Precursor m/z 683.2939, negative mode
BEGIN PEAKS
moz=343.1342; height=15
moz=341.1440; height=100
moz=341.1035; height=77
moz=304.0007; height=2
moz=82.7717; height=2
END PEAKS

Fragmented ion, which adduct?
[2M-H]-
Neutral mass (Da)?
342.1514
Molecular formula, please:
C18H22N4OS
Identify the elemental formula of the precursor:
C36H43N8O2S2-
Which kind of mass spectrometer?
Bruker timsTOF Pro 2
Collision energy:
20 eV
CCS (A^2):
256.9
